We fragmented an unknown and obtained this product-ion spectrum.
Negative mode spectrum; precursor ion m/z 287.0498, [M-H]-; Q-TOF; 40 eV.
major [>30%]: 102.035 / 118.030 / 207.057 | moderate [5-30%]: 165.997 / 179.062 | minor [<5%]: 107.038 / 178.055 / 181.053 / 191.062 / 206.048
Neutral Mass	288.0569
Precursor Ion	C14H11N2O3S-
Fragments	165.997 C7H4NO2S-, 107.038 C6H5NO-, 102.035 C7H4N-
Formula	C14H12N2O3S
Rdbe	10
Groups	methoxy; aniline nitrogen; nitrile; sulfonamide; benzene ring
Smiles	COc1ccccc1NS(=O)(=O)c1ccc(C#N)cc1
Name	4-cyano-N-(2-methoxyphenyl)benzene-1-sulfonamide
